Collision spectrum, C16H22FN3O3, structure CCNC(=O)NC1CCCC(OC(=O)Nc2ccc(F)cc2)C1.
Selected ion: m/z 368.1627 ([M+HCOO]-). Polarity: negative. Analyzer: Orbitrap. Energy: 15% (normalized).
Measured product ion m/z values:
185.1286	100
322.1562	38	C16H21FN3O3-
